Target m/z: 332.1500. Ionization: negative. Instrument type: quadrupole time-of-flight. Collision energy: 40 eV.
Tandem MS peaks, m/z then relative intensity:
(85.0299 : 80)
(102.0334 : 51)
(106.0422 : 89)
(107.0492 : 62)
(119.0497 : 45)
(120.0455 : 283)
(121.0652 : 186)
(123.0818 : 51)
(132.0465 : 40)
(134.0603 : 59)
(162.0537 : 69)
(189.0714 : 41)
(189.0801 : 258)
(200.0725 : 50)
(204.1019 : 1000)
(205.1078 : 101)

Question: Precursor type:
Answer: [M-H]-
Question: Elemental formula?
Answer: C18H23NO5
Question: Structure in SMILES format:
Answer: O=C(O)C1CC1C(=O)N(Cc1cccc(OC)c1)CC1CCCO1
